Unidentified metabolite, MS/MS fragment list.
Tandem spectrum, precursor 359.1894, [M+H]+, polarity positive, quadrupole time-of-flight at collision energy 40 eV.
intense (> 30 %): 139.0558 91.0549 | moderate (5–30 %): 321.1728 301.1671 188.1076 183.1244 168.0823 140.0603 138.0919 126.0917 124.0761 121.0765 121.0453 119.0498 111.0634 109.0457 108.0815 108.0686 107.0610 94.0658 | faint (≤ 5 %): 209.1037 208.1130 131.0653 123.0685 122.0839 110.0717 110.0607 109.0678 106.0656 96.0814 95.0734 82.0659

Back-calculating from [M+H]+, 359.1894 - 1.0073 yields a neutral mass of 358.1821 Da.
Searched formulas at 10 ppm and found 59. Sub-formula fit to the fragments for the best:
C17H28FN2O3P -0.1 ppm, 96%
C18H28ClFN2O2 -0.6 ppm, 90%
C16H24F2N4O3 +1.3 ppm, 100%
C19H23FN4O2 +4.5 ppm, 96%
C16H27FN4O2S -4.9 ppm, 93%
Peak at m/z 131.0653: consistent with C7H9F2+ from C16H24F2N4O3, impossible for C19H23FN4O2.
Result: C16H24F2N4O3 explains the most MS/MS signal at +1.3 ppm, RDBE 6.
Fragment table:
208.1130 C12H15FNO+, loss of C4H10FN3O2
188.1076 C9H15FNO2+, loss of C7H10FN3O
183.1244 C8H15N4O+, loss of C8H10F2O2
168.0823 C9H11FNO+, loss of C7H14FN3O2
139.0558 C8H8FO+, loss of C8H17FN4O2
121.0765 C7H9N2+, loss of C9H16F2N2O3
110.0717 C5H8N3+, loss of C11H17F2NO3
109.0457 C4H7F2O+, loss of C12H18N4O2
108.0686 C6H8N2+, loss of C10H17F2N2O3
Conclusion: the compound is COC1CN(C(=O)C(F)(F)C2(O)CCCCC2)CC1c1cn(C)nn1, formula C16H24F2N4O3.
Other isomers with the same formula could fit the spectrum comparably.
